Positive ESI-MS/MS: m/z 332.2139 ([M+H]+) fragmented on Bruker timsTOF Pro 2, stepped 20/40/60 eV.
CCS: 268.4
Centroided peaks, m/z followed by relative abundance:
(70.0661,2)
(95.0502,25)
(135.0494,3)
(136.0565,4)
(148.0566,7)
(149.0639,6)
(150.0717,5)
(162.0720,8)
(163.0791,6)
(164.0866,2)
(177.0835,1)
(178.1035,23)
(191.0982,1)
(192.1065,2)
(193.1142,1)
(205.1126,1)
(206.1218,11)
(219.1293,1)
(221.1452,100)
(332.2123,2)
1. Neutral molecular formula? C19H26FN3O
2. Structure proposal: Cc1ccc(CNC(C)c2cc(F)ccc2N2CCN(C)CC2)o1
